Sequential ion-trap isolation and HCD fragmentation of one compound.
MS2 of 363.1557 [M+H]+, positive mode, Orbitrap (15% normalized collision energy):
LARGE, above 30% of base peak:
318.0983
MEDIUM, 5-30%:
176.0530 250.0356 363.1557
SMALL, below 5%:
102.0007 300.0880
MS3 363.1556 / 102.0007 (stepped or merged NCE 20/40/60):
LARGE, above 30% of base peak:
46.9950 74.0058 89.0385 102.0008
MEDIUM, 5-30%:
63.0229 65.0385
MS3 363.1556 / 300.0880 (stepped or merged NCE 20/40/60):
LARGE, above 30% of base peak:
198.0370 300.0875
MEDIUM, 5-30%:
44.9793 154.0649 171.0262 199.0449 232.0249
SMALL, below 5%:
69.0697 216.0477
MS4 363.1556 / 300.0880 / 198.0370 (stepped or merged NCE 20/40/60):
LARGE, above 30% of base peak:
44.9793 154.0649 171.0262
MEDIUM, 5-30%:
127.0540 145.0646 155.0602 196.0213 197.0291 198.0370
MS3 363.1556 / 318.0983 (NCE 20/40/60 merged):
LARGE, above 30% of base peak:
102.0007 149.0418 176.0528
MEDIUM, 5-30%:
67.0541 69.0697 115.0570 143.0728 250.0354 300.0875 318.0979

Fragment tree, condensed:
C19H27N2OS2+, minus C16H23NS gives C3H4NOS+
C19H27N2OS2+, minus C2H9NO gives C17H18NS2+, minus C5H10S gives C12H8NS+
C19H27N2OS2+, minus C2H7N gives C17H20NOS2+
formula: C19H26N2OS2
smiles: CN(C)C(CNC(=O)CSC1CCCC1)c1csc2ccccc12
name: N-[2-(1-benzothiophen-3-yl)-2-(dimethylamino)ethyl]-2-(cyclopentylsulfanyl)acetamide
